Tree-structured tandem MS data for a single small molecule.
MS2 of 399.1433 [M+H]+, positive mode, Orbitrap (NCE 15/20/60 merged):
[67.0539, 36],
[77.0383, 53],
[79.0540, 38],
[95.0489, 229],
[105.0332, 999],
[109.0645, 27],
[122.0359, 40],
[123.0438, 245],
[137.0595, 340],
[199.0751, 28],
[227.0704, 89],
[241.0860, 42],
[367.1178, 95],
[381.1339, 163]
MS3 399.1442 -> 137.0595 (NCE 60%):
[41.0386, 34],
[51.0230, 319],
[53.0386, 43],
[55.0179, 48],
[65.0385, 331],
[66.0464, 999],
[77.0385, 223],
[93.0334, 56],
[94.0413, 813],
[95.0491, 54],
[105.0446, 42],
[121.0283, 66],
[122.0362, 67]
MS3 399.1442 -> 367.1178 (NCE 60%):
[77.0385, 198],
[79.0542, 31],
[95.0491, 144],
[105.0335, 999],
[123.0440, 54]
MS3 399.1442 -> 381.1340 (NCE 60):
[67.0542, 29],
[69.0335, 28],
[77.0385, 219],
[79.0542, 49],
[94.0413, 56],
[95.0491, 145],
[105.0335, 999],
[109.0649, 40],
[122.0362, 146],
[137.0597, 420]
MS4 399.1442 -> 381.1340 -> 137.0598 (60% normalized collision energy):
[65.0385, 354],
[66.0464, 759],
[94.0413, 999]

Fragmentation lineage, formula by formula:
C22H23O7+ -(C14H14O5)-> C8H9O2+
C22H23O7+ -(CH4O)-> C21H19O6+
C22H23O7+ -(H2O)-> C22H21O6+ -(C14H12O4)-> C8H9O2+
Anyone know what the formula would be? C22H22O7. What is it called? (5-benzoyloxy-4,6-dihydroxy-3-methoxycyclohexen-1-yl)methyl benzoate. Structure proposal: COC1C=C(COC(=O)c2ccccc2)C(O)C(OC(=O)c2ccccc2)C1O.
